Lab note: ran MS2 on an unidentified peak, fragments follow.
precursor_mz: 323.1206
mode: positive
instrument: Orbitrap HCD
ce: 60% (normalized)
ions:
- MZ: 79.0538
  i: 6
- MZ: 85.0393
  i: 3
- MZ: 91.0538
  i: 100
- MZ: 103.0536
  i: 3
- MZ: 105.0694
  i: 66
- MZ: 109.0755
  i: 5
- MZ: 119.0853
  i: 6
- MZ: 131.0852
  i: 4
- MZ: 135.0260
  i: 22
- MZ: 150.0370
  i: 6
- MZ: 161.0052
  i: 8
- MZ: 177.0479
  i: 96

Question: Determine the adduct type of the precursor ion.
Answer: [M+H]+
Question: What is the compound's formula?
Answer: C19H18N2OS
Question: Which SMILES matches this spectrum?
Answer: CC(CC=NNC(=O)c1csc2ccccc12)c1ccccc1
